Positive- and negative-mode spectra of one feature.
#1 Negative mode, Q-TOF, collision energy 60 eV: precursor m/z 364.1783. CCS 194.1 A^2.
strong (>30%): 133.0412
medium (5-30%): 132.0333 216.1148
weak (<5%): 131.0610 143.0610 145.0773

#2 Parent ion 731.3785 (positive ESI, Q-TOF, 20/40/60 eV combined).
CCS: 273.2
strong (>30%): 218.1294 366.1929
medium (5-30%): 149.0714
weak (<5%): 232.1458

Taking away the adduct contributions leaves 365.1856 from 364.1783 as [M-H]-, 365.1856 from 731.3785 as [2M+H]+.
Give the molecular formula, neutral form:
C20H23N5O2
Assign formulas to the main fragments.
from the [M-H]- precursor, 216.1148 C12H14N3O-; 133.0412 C7H5N2O-
Tentative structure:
O=C(c1[nH]nc2c1CCCC2)N1CCC(n2c(=O)[nH]c3ccccc32)CC1
Q: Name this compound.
1-[1-(4,5,6,7-tetrahydro-2H-indazole-3-carbonyl)piperidin-4-yl]-2,3-dihydro-1H-1,3-benzodiazol-2-one
